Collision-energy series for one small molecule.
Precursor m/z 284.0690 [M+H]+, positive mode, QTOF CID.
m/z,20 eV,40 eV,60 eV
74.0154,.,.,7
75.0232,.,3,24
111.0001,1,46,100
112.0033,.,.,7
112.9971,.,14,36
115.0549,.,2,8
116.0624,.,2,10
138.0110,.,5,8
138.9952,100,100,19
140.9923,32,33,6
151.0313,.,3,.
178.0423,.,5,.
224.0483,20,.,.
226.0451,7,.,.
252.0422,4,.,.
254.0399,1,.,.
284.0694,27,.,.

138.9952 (C7H4ClO+) dominates at low energy and 111.0001 (C6H4Cl+) at high energy.
Note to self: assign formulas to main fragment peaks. 224.0483 C11H11ClNO2+; 138.9952 C7H4ClO+; 111.0001 C6H4Cl+; 75.0232 C6H3+. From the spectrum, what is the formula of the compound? C13H14ClNO4. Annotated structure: O=C(NC1(C(=O)OC)CCOC1)c1ccc(Cl)cc1.
